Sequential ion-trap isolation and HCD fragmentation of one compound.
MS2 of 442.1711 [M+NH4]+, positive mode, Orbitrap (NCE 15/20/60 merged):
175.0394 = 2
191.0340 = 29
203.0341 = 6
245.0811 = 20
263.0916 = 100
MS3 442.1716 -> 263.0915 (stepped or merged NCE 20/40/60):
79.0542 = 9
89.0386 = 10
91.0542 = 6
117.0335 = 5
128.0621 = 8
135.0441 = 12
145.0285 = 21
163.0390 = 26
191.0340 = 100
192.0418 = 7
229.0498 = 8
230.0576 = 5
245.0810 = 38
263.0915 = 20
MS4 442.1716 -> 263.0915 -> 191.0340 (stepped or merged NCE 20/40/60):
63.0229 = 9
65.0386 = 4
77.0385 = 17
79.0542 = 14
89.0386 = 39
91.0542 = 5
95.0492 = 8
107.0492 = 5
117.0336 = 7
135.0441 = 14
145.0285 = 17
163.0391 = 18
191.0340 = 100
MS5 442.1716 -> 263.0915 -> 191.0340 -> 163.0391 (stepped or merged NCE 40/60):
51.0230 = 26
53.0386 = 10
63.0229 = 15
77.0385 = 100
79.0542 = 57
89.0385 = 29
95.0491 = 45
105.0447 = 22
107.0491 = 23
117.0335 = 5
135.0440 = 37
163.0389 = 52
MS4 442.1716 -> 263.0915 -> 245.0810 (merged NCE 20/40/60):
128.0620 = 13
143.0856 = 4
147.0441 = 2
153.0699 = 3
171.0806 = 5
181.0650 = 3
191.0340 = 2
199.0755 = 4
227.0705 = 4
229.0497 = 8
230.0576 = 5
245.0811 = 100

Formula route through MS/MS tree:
C20H28NO10+ -(C6H13NO5)-> C14H15O5+ -(C4H8O)-> C10H7O4+ -(CO)-> C9H7O3+
C20H28NO10+ -(C6H13NO5)-> C14H15O5+ -(H2O)-> C14H13O4+
FORMULA	C20H24O10
NAME	Isorutarin
SMILES	CC(C)(OC1OC(CO)C(O)C(O)C1O)C1Cc2cc3ccc(=O)oc3c(O)c2O1
REPORTED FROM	Ruta graveolens, Ruta corsica, Ruta chalepensis
